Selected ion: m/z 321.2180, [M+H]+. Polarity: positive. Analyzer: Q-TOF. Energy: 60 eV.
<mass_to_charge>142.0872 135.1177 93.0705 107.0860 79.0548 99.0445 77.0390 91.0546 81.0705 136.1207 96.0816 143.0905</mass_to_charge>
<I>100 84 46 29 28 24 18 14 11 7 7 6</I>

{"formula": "C18H28N2O3", "smiles": "O=C(CN1CCC(C(=O)O)CC1)NC1C2CC3CC(C2)CC1C3"}
